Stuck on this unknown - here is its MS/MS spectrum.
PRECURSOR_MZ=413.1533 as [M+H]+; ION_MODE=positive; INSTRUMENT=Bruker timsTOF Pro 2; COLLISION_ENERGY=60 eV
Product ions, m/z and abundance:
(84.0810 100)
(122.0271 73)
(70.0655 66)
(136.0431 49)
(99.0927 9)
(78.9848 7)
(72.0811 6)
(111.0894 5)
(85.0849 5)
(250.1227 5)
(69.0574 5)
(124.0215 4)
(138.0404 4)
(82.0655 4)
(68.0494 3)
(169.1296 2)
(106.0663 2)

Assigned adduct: [M+H]+. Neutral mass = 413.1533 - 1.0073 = 412.1460 Da.
Candidates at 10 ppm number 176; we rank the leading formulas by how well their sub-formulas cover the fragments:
C11H20F3N10O2P 0.0 ppm, 96%
C22H24N2O4S +0.8 ppm, 96%
C14H28N4O6S2 +2.4 ppm, 96%
While C14H28N4O6S2 and C22H24N2O4S explain an equal share of the peaks, the assignment goes to C14H28N4O6S2 (+2.4 ppm, RDBE 3).
Breaking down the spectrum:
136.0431 C4H10NO2S+, loss of C10H19N3O4S
122.0271 C3H8NO2S+, loss of C11H21N3O4S
99.0927 C5H11N2+, loss of C9H18N2O6S2
84.0810 C5H10N+, loss of C9H19N3O6S2
78.9848 CH3O2S+, loss of C13H26N4O4S
72.0811 C4H10N+, loss of C10H19N3O6S2
70.0655 C4H8N+, loss of C10H21N3O6S2
Annotated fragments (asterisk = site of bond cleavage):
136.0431 *C(C)(C)NS(C)(=O)=O
122.0271 *C(C)NS(C)(=O)=O
99.0927 *NC1CC(N(*)C)C1
84.0810 *C1CC(N(*)C)C1
The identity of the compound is CC(NS(C)(=O)=O)C(=O)NC1CC(N(C)C(=O)C(C)(C)NS(C)(=O)=O)C1, formula C14H28N4O6S2.
